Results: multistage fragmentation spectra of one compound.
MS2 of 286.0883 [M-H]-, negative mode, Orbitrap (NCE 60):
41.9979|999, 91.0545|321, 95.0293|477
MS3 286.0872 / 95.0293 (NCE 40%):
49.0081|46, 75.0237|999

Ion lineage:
C16H13FNO3-, minus C10H9NO3 gives C6H4F-
1. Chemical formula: C16H14FNO3
2. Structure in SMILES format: O=C(NC(Cc1ccccc1)C(=O)O)c1ccc(F)cc1
